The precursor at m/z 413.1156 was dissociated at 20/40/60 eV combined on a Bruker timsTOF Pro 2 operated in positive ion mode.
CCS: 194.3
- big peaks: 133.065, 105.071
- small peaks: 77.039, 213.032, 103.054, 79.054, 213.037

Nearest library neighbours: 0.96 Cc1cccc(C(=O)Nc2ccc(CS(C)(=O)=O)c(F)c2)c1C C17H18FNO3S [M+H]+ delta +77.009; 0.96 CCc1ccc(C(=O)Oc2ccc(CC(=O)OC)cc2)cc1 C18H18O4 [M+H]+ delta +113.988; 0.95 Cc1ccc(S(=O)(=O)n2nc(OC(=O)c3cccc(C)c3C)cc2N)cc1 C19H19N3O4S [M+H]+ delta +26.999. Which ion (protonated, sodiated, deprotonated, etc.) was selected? [M+H]+. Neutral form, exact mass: 412.1093. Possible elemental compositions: C15H23Cl2FN4O4 (+0.7 ppm), C24H25ClS2 (-0.7 ppm), C21H20N2O5S (-2.4 ppm), C10H26Cl2N6O5S (+5.0 ppm); 238 CHNOPSFCl formulas within 10 ppm. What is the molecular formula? C21H20N2O5S. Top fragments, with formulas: 133.065 C9H9O+, 105.071 C8H9+, 77.039 C6H5+. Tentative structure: O=C(NC1CCOc2ccccc21)c1cccc(S(=O)(=O)NCc2ccco2)c1.
